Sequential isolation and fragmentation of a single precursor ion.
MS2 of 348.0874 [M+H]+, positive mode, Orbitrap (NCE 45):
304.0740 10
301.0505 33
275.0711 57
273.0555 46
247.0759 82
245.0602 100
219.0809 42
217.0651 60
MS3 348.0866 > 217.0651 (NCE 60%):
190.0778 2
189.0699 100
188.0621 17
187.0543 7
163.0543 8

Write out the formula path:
C20H14NO5+ -(C4H5NO4)-> C16H9O+
FORMULA	C20H13NO5
SMILES	O=C1NCc2c1cc1ccc3c(c1c2-c1ccc2c(c1)OCO2)OCO3
NAME	Helioxanthin derivative 5-4-2
